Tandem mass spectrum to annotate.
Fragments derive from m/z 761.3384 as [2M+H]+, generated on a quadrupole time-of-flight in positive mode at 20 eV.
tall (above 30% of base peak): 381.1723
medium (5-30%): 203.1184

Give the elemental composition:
C21H21FN4O2
Canonical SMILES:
CC(=O)Nc1cccc2c1CCN(Cc1nc(-c3ccc(F)c(C)c3)no1)C2
